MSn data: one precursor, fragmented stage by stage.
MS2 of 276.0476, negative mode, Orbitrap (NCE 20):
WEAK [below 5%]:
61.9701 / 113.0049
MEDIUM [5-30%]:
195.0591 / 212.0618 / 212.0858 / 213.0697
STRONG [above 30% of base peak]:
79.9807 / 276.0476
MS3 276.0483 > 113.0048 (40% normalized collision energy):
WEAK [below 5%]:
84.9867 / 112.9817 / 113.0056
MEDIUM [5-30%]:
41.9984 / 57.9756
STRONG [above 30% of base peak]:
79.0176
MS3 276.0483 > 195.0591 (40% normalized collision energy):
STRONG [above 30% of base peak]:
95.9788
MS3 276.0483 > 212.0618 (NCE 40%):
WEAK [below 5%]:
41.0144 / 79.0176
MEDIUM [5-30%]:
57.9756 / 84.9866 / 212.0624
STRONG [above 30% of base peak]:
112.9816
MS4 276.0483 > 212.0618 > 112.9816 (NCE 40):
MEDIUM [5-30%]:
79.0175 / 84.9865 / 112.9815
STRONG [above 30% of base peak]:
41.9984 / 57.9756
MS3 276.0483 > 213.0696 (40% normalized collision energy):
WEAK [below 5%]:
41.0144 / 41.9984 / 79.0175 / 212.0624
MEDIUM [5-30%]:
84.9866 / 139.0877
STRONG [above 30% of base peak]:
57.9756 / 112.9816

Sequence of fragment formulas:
C9H14N3O3S2- -(H3NO2S)-> C9H11N2OS-
- What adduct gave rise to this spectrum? [M-H]-
- From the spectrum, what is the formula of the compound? C9H15N3O3S2
- Output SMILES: NS(=O)(=O)c1cnc(NC2CCCC(O)C2)s1
